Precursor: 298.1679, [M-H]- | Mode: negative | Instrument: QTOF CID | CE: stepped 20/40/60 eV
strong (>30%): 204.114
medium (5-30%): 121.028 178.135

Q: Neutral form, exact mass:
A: 299.1746
Q: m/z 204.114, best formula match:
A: C11H14N3O-
Q: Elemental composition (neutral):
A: C16H21N5O
Q: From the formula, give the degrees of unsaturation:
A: 9
Q: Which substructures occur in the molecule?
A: urea; pyridine; pyrazole
Q: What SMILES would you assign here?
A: c1ccncc1NC(=O)Nc1cc(CC2CCCCC2)n[nH]1
